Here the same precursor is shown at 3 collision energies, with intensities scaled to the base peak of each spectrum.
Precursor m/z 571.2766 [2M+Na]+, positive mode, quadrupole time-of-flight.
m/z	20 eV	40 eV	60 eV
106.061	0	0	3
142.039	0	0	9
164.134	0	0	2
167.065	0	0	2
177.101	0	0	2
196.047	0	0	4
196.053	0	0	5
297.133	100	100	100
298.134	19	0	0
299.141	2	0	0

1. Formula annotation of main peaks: 297.133 C14H18N4NaO2+
2. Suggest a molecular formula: C14H18N4O2
3. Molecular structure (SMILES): c1(-c2noc(CCNC(=O)C(C)(C)C)n2)ccccn1
